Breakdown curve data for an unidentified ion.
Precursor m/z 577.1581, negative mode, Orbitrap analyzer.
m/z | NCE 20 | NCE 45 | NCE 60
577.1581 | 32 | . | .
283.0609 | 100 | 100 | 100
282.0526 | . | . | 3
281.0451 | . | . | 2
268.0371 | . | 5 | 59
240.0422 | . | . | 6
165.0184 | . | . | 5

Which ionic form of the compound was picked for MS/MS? [M-H]-
What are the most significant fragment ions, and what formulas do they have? 283.0609 C16H11O5-; 268.0371 C15H8O5-
Formula: C27H30O14
Chemical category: Phenylpropanoids and polyketides > Flavonoids
Proposed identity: Yuankanin
Deduced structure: COc1cc(OC2OC(COC3OCC(O)C(O)C3O)C(O)C(O)C2O)c2c(=O)cc(-c3ccc(O)cc3)oc2c1
